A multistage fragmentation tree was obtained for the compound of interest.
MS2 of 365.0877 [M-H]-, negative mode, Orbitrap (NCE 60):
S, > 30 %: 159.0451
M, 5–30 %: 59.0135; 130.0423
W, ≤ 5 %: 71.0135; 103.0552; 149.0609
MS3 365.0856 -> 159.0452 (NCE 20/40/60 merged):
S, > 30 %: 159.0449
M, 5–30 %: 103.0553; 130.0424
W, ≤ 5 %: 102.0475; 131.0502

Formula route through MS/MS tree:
C17H17O9- -(C7H10O7)-> C10H7O2-
formula: C17H18O9
smiles: O=C(O)C=Cc1ccc2occc2c1OC1OC(CO)C(O)C(O)C1O
